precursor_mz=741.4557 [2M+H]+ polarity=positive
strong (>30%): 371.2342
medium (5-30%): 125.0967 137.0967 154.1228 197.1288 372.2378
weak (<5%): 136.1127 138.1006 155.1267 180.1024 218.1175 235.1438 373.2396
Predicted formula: C22H30N2O3. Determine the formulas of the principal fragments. 371.2342 C22H31N2O3+, 154.1228 C9H16NO+, 137.0967 C9H13O+. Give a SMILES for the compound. O=C(NCC1(c2ccccc2)CCOCC1)N1CC2(CCCO2)C1C1CC1. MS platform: Bruker timsTOF Pro 2. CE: stepped 20/40/60 eV. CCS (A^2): 275.1.
